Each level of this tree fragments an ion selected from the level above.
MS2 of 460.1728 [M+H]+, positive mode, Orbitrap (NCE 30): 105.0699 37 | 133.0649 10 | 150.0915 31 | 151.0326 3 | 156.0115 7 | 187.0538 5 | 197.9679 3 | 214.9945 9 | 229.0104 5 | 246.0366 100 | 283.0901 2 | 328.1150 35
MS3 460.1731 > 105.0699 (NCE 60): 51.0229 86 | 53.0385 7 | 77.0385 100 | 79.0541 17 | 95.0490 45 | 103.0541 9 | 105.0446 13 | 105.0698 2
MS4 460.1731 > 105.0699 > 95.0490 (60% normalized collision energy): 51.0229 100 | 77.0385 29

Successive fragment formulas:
C23H30N3O3S2+ -(C15H21N3O3S2)-> C8H9+
Assigned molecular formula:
C23H29N3O3S2
Structure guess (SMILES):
CN(C1CCCCC1)S(=O)(=O)c1ccc(NC(=S)NC(=O)CCc2ccccc2)cc1
